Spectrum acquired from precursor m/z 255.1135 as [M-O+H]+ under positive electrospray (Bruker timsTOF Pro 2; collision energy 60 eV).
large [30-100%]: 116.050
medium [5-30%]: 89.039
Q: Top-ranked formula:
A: C15H14N2O3
Q: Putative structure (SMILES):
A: Cc1ccc(C(=O)O)cc1NC(=O)Cc1ccncc1
